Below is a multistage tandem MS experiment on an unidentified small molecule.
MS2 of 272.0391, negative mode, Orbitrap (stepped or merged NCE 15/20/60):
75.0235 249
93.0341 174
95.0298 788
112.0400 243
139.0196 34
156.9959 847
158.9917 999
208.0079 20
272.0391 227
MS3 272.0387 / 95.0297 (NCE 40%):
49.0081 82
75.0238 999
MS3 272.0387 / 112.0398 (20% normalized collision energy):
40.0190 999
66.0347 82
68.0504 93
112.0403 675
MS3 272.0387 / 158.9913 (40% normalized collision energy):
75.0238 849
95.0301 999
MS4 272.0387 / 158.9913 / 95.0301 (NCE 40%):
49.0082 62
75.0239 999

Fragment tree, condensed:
C11H11FNO4S-, minus C5H7NO4S gives C6H4F-
C11H11FNO4S-, minus C6H5FO2S gives C5H6NO2-
Question: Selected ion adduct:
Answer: [M-H]-
Question: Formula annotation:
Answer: C11H12FNO4S
Question: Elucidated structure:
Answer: O=C(O)C1CCCN1S(=O)(=O)c1ccccc1F
